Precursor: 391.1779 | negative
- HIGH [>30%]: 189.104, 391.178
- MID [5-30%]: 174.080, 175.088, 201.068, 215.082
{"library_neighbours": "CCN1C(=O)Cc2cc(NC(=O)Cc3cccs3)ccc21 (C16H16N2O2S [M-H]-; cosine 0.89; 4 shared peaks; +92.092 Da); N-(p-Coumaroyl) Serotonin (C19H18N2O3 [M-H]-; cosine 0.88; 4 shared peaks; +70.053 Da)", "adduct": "[M-H]-", "formula": "C22H24N4O3", "fragments": "201.068 C11H9N2O2-; 189.104 C11H13N2O-; 175.088 C10H11N2O-", "rdbe": "13", "name": "N-[4-({[2-(5-methoxy-1H-indol-3-yl)ethyl]carbamoyl}amino)phenyl]cyclopropanecarboxamide", "smiles": "N(CCc1c[nH]c2ccc(OC)cc12)C(=O)Nc1ccc(NC(=O)C2CC2)cc1", "instrument": "Bruker timsTOF Pro 2", "collision_energy": "20 eV", "ccs": "195.6"}
